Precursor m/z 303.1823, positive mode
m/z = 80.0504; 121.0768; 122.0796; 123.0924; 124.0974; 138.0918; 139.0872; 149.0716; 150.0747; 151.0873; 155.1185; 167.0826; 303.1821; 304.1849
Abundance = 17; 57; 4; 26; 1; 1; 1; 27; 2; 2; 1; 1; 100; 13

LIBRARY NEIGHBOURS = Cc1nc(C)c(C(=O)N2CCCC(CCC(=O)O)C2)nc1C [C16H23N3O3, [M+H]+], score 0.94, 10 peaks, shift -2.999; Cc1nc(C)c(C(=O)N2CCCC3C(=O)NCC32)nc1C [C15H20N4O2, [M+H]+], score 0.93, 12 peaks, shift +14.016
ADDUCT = [M+H]+
FORMULA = C16H22N4O2
PRECURSOR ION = C16H23N4O2+
GROUPS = amide; lactam; piperidine
SMILES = Cc1nc(C)c(C(=O)N2CCCC3C(=O)N(C)CC32)nc1C
INSTRUMENT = Bruker timsTOF Pro 2
COLLISION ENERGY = 20/40/60 eV combined
CCS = 168.4
